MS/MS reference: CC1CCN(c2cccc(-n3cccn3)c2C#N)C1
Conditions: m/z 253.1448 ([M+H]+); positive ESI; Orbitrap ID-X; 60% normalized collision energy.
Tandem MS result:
193.076: 1.00 C13H9N2+ / 167.073: 0.72 C12H9N+ / 170.071: 0.30 C10H8N3+ / 220.087: 0.29 C14H10N3+ / 143.060: 0.22 C9H7N2+ / 194.084: 0.22 C13H10N2+ / 207.092: 0.16 C14H11N2+ / 168.081: 0.16 C12H10N+ / 197.082: 0.16 C11H9N4+ / 155.060: 0.14 C10H7N2+ / 142.053: 0.14 C9H6N2+ / 153.057: 0.13 C11H7N+
